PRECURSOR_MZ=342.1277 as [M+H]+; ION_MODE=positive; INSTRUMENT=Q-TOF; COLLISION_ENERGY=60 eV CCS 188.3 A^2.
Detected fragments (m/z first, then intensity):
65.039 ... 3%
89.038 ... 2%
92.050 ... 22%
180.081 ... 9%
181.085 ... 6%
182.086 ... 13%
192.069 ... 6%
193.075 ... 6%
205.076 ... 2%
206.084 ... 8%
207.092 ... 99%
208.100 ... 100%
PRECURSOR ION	C18H20N3O2S+
FRAGMENTS	208.100 C14H12N2+; 207.092 C14H11N2+; 206.084 C14H10N2+; 193.075 C13H9N2+; 192.069 C13H8N2+
FORMULA	C18H19N3O2S
RDBE	11
SMILES	Cc1ccc2nc(-c3cccc(S(=O)(=O)N4CCCC4)c3)cn2c1
